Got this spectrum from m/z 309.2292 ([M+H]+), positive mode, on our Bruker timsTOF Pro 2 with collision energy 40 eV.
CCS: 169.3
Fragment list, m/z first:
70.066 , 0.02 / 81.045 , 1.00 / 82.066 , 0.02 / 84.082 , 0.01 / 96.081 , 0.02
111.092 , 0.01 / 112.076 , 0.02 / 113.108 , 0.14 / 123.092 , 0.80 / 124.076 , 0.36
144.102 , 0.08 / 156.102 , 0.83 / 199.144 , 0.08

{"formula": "C16H28N4O2", "smiles": "COCCC(=O)N1CCCN(Cc2nccn2C(C)C)CC1"}
